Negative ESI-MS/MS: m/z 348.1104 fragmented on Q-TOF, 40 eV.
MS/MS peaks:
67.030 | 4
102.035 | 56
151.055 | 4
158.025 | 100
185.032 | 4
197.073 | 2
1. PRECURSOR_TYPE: [M-H]-
2. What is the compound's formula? C18H15N5O3
3. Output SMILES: n1c(-c2ccco2)cc(C(=O)NCc2ncc[nH]2)c2c(C3CC3)noc12
